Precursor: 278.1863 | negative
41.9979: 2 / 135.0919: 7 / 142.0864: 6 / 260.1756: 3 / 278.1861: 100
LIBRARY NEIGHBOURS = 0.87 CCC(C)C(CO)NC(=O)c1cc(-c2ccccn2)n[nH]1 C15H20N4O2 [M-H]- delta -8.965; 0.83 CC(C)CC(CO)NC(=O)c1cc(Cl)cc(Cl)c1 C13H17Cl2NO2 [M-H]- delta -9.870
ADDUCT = [M-H]-
CANDIDATE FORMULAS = C10H26ClN7 (-0.9 ppm), C8H22FN9O (+1.6 ppm), C15H25N3O2 (-3.9 ppm); 4 CHNOPSFCl formulas within 5 ppm
FORMULA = C15H25N3O2
FRAGMENTS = 142.0864 C7H12NO2-; 135.0919 C8H11N2-
SMILES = C1CCc2[nH]nc(C(=O)NC(CO)C(C)CC)c2CC1
INSTRUMENT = Orbitrap ID-X
COLLISION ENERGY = 20% (normalized)
